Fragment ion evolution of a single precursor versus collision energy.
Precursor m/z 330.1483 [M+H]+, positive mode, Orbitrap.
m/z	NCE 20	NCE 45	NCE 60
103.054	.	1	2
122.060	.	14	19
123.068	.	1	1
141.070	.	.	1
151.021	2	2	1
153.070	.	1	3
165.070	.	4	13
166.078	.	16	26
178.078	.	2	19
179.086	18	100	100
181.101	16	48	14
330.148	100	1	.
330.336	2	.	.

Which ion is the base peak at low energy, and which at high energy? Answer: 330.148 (C22H20NO2+) and 179.086 (C14H11+), respectively.
fragments: 181.101 C14H13+, 179.086 C14H11+, 178.078 C14H10+, 166.078 C13H10+, 165.070 C13H9+, 122.060 C7H8NO+
formula: C22H19NO2
smiles: COc1ccc(NC(=O)C2(C)c3ccccc3-c3ccccc32)cc1
